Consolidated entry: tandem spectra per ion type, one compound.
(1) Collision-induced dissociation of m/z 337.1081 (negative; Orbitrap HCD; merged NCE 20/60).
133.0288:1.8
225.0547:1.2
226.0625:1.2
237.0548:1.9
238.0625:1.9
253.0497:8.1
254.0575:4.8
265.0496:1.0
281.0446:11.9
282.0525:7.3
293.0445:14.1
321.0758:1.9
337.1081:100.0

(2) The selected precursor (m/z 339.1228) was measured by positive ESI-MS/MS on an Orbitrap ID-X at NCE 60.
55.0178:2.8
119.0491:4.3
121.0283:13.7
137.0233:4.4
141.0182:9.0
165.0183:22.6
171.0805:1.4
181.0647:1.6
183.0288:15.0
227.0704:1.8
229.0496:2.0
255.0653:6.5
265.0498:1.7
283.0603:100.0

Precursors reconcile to 338.1154 from 337.1081 as [M-H]-, 338.1155 from 339.1228 as [M+H]+.
Question: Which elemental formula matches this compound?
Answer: C20H18O5
Question: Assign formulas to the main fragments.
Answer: from the [M-H]- precursor, 282.0525 C16H10O5-, 281.0446 C16H9O5-, 254.0575 C15H10O4-, 253.0497 C15H9O4-
Question: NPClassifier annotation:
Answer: Shikimates and Phenylpropanoids; Isoflavonoids; Isoflavones
Question: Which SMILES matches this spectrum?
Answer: CC(C)=CCc1c(O)cc2occ(-c3ccc(O)cc3)c(=O)c2c1O
Question: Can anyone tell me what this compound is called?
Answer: Wighteone
